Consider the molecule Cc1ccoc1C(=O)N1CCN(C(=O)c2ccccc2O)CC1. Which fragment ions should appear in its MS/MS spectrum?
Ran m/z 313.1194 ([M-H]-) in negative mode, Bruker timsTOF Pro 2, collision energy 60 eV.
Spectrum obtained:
BIG PEAKS (above 30% of base peak): 93.035 [C6H5O-] | MID-SIZE PEAKS (5-30%): 81.034 [C5H5O-], 162.055 [C9H8NO2-], 135.045 [C8H7O2-] | SMALL PEAKS (below 5%): 136.042
